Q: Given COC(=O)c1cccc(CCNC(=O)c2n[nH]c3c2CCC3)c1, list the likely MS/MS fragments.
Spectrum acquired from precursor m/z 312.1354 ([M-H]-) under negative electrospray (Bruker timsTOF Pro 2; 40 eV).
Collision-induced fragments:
mz = { 90.0492, 105.0453, 107.0620, 121.0799, 134.0373, 149.0603, 150.0676, 224.0446 };
RelativeIntensity = { 12, 13, 23, 3, 95, 30, 100, 4 };
annotation = ["C7H6-", "C6H5N2-", "C6H7N2-", "", "C6H4N3O-", "", "C7H8N3O-", ""]
CCS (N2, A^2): 178.0
